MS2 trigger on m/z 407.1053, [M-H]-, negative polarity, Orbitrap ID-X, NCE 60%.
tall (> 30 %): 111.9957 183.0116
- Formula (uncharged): C19H22Cl2N4O2
- Elucidated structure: CC(C)CC(CN(C)C(=O)c1ccncc1Cl)NC(=O)c1ccncc1Cl
